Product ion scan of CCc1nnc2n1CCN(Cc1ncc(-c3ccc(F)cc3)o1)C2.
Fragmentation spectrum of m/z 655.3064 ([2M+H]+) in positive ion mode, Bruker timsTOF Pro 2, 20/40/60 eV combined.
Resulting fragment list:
large (above 30% of base peak):
328.1570 [C17H19FN5O+]
medium (5-30%):
152.1067
small (below 5%):
121.0454,151.0986
CCS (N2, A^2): 242.5
